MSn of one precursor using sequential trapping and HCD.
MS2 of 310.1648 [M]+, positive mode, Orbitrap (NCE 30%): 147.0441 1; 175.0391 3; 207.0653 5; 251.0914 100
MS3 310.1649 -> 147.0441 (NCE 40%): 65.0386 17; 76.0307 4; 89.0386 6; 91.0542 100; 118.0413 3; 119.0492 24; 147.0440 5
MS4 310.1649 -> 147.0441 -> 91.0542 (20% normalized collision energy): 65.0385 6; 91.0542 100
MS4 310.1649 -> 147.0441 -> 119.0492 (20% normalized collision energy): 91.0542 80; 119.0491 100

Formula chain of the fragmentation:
C16H24NO5+ -(C7H17NO3)-> C9H7O2+ -(C2O2)-> C7H7+
C16H24NO5+ -(C7H17NO3)-> C9H7O2+ -(CO)-> C8H7O+
Q: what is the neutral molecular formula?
C16H24NO5+
Report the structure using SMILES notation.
COc1cc(C=CC(=O)OCC[N+](C)(C)C)cc(OC)c1O
Compound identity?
sinapine iodide
